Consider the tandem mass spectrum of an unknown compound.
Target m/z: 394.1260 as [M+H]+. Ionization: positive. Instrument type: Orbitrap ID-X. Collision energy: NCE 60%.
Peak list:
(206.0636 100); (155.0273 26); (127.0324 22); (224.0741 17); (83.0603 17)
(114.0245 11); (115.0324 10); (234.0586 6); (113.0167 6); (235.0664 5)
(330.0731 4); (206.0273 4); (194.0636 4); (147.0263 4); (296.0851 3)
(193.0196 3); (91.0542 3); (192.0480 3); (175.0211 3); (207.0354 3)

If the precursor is [M+H]+, then M = 394.1260 - 1.0073 = 393.1187 Da.
Candidates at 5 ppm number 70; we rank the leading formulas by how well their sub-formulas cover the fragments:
C18H23N3O3S2 +1.6 ppm, 99%
C16H17F2N7OS +1.0 ppm, 98%
C13H18F3N7O2S -1.9 ppm, 96%
C15H24FN3O4S2 -1.3 ppm, 88%
C18H21ClFN5S -0.8 ppm, 80%
Coverage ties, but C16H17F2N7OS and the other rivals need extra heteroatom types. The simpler C18H23N3O3S2 is right (+1.6 ppm; RDBE 9).
Given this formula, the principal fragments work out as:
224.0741 C11H14NO2S+, loss of C7H10N2OS
206.0636 C11H12NOS+, loss of C7H12N2O2S
155.0273 C6H7N2OS+, loss of C12H17NO2S
127.0324 C5H7N2S+, loss of C13H17NO3S
115.0324 C4H7N2S+, loss of C14H17NO3S
114.0245 C4H6N2S+, loss of C14H18NO3S
83.0603 C4H7N2+, loss of C14H17NO3S2
Answer: C18H23N3O3S2, CCOC(=O)c1c(NC(=O)CSc2nccn2C)sc2c1CCCCC2
